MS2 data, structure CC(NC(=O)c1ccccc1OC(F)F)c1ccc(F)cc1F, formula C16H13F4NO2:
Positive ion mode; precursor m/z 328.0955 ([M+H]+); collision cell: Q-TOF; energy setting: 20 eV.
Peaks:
big peaks [>30%]:
141.0520 168.0464 [C8H7FNO2+]
mid-size peaks [5-30%]:
121.0293 [C7H5O2+] 188.0524 [C8H8F2NO2+] 328.0960 [C16H14F4NO2+]
small peaks [<5%]:
148.0402 [C8H6NO2+] 171.0262 [C8H5F2O2+] 308.0886 [C16H13F3NO2+]
Collision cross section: 167.3
